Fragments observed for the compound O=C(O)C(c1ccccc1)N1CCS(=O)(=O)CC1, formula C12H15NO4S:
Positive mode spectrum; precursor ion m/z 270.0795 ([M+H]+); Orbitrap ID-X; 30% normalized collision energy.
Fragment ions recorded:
79.0539	13
95.0489	2
107.0489	35
135.0439	100
136.0425	7
224.0742	13
